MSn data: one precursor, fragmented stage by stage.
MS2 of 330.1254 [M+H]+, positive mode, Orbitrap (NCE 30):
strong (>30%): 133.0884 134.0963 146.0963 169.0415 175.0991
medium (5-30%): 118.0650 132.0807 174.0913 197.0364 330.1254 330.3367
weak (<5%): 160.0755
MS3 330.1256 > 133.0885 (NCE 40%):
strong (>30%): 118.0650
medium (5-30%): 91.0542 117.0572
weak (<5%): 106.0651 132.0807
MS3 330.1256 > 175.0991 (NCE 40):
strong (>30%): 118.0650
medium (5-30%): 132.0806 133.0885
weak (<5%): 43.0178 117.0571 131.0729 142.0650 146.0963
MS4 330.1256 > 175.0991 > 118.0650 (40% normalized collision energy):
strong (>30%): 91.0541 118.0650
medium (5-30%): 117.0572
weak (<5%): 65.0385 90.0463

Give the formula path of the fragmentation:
C19H21ClNO2+ -(C10H10ClO2)-> C9H11N+
C19H21ClNO2+ -(C8H8ClO)-> C11H13NO+ -(C3H5O)-> C8H8N+
- Neutral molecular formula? C19H20ClNO2
- SMILES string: Cc1cc(OCC(=O)N2c3ccccc3CC2C)cc(C)c1Cl
